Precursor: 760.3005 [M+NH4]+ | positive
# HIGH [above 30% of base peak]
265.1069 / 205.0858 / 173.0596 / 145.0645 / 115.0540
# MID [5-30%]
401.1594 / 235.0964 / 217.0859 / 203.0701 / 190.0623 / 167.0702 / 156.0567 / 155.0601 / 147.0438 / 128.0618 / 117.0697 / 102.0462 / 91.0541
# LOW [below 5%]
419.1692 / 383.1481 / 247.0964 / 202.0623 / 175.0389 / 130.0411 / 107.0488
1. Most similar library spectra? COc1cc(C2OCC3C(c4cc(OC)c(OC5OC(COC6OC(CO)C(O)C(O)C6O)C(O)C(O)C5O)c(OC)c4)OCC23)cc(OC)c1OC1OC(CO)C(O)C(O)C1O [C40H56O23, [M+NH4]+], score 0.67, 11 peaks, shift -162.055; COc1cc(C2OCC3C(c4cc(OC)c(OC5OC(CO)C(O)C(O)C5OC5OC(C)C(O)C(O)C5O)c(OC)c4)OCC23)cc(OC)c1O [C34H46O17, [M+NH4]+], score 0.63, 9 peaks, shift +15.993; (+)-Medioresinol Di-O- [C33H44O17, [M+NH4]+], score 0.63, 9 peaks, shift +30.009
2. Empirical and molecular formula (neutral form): C34H46O18
3. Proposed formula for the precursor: C34H50NO18+
4. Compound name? Liriodendrin
5. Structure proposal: COc1cc(C2OCC3C(c4cc(OC)c(OC5OC(CO)C(O)C(O)C5O)c(OC)c4)OCC23)cc(OC)c1OC1OC(CO)C(O)C(O)C1O
6. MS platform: Orbitrap ID-X, MSn scans merged into one pseudo-MS2
7. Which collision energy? NCE 15/20/40/60 merged
